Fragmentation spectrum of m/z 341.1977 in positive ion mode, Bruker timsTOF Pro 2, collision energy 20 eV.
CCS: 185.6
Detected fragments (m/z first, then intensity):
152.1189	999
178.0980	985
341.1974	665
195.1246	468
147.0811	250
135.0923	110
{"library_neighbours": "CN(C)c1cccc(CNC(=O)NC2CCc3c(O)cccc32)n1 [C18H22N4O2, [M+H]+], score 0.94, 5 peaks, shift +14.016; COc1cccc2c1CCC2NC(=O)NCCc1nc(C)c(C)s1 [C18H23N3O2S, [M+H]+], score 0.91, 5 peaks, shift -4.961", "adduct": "[M+H]+", "neutral_mass": "340.1899", "formula": "C19H24N4O2", "precursor_ion": "C19H25N4O2+", "fragments": "195.1246 C9H15N4O+; 178.0980 C9H12N3O+; 152.1189 C8H14N3+", "groups": "methoxy; urea; benzene ring; pyridine", "smiles": "COc1cccc2c1CCC2NC(=O)NCc1cccc(N(C)C)n1"}
